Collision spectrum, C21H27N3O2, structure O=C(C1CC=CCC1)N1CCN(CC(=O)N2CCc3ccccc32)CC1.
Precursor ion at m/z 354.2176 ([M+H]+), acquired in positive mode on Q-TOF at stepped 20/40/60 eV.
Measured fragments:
below 5%: 77.039 84.068 97.077 98.061. 5-30%: 70.065 79.055 152.108. above 30% of base peak: 81.070 99.092 207.150 246.161 354.219.
